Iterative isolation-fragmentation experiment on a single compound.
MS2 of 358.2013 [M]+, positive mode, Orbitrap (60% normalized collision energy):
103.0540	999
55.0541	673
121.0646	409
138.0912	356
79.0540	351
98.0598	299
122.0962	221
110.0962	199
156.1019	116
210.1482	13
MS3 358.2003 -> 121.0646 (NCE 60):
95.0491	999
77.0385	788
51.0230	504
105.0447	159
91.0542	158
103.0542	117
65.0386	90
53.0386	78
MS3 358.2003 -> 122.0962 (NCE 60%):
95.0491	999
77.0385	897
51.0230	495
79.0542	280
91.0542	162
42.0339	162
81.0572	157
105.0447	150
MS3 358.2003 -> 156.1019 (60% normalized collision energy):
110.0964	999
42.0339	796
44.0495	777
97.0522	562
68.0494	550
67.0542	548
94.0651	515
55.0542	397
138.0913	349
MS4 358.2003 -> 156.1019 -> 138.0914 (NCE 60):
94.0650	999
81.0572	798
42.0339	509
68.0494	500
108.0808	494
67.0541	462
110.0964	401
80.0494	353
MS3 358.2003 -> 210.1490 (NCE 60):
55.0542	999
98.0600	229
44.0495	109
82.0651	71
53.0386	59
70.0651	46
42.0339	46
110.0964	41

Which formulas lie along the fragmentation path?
C21H28NO4+ -(C13H19NO3)-> C8H9O+
C21H28NO4+ -(C13H16O4)-> C8H12N+
C21H28NO4+ -(C13H14O2)-> C8H14NO2+ -(H2O)-> C8H12NO+
C21H28NO4+ -(C9H8O2)-> C12H20NO2+
Elemental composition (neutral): C21H28NO4+
What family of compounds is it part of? Organic acids and derivatives > Hydroxy acids and derivatives > Beta hydroxy acids and derivatives
Structure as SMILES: C[N+]1(CC2CC2)C2CC(OC(=O)C(CO)c3ccccc3)CC1C1OC12
Identify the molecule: cimetropium
